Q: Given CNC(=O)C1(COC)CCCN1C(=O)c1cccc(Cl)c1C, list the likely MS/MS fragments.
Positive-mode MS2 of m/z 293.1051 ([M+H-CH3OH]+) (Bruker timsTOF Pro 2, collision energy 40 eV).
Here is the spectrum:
153.0240 63; 153.0116 100; 137.0182 79; 125.0140 46
Ion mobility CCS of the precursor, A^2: 163.8
